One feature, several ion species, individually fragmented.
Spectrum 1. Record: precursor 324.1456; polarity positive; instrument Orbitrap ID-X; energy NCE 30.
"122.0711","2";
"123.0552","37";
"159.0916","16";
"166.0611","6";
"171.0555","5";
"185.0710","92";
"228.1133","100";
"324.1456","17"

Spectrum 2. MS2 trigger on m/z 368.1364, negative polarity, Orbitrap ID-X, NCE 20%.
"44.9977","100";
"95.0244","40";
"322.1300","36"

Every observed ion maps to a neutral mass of 323.1383 from 324.1456 as [M+H]+, 323.1382 from 368.1364 as [M+HCOO]-.
{"formula": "C17H17N5O2", "fragments": "from the [M+HCOO]- precursor, 322.1300 C17H16N5O2-; 95.0244 C4H3N2O-", "smiles": "Cn1nc(-c2ccccc2)cc1C(=O)NCCn1ncccc1=O"}
